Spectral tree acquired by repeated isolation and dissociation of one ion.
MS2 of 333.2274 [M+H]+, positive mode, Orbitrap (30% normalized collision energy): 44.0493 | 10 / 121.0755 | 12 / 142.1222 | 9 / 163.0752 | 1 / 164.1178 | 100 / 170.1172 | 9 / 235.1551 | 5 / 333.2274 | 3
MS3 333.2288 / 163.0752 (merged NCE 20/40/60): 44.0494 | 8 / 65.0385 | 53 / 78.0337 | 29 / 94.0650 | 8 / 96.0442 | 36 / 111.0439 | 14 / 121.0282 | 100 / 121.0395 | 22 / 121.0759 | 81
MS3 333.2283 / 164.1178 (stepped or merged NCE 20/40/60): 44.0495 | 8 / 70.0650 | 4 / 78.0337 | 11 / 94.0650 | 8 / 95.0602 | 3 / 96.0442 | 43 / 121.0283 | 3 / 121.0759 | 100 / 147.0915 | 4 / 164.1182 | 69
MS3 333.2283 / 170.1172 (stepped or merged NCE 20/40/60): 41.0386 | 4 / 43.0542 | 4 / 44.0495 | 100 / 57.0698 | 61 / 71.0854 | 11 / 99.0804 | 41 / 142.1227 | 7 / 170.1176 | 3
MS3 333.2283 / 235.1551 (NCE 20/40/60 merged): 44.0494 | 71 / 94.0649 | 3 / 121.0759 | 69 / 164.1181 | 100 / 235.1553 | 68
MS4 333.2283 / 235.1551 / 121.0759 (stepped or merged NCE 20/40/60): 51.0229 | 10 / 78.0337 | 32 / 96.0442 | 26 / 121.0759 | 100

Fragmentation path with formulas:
C18H29N4O2+, minus C9H15NO2 gives C9H14N3+
C18H29N4O2+, minus C9H13N3 gives C9H16NO2+
C18H29N4O2+, minus C6H10O gives C12H19N4O+, minus C5H10N2O gives C7H9N2+
1. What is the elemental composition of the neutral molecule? C18H28N4O2
2. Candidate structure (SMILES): CC(NC(=O)CC(C)(C)C)C(=O)N1CCN(c2ccccn2)CC1
3. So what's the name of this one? 3,3-DIMETHYL-N-{1-OXO-1-[4-(PYRIDIN-2-YL)PIPERAZIN-1-YL]PROPAN-2-YL}BUTANAMIDE
